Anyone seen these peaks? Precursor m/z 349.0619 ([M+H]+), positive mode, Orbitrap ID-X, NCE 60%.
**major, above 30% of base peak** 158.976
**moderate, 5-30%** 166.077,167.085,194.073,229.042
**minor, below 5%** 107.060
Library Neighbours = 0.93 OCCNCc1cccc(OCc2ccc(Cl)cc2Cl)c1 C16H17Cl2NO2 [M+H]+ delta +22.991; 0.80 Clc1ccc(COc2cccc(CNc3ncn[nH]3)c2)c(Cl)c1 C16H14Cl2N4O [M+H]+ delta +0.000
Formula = C16H14Cl2N4O
Fragments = 229.042 C14H10ClO+; 158.976 C7H5Cl2+
Smiles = Clc1cccc(Cl)c1COc1cccc(CNc2ncn[nH]2)c1
Name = N-{3-[(2,6-dichlorobenzyl)oxy]benzyl}-4H-1,2,4-triazol-3-amine
